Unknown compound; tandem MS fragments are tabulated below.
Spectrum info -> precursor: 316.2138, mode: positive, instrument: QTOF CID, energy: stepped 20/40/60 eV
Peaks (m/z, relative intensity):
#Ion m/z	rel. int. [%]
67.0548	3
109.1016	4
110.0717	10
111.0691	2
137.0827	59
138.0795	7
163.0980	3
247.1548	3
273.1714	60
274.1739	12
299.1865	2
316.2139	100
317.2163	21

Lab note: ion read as [M+H]+, so M = 316.2138 - 1.0073 = 315.2065 Da.
10 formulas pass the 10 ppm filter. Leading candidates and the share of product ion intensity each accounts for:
C14H26FN5O2 -1.7 ppm, 80%
C17H25N5O +1.9 ppm, 83%
C15H30N3O2P -3.3 ppm, 81%
Final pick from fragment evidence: C17H25N5O, at +1.9 ppm, RDBE 8.
Candidate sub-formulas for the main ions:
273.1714 C15H21N4O+, loss of C2H5N
137.0827 C6H9N4+, loss of C11H17NO
109.1016 C8H13+, loss of C9H13N5O
Suggested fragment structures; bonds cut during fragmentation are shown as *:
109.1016 *C1CC2CCC1CC2
Conclusion: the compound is O=C(Nc1cnc(N2CCNCC2)nc1)C1CC2CCC1CC2, formula C17H25N5O.
